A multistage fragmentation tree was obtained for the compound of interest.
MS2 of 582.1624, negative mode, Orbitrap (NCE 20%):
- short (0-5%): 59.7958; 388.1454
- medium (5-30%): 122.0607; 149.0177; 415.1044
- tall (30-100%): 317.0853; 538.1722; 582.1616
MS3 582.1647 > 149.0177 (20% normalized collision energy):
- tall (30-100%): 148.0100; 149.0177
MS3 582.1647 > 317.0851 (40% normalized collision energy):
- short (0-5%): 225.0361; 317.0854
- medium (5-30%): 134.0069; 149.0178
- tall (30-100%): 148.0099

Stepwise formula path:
C31H28N5O3S2- -(C24H23N3O3S)-> C7H5N2S-
ADDUCT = [M-H]-
FORMULA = C31H29N5O3S2
CLASS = Benzenoids > Tetralins
SMILES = NCc1ccc(OCCCc2sc(-c3ccc4c(c3)C(=NNc3nc5ccccc5s3)CCC4)nc2C(=O)O)cc1
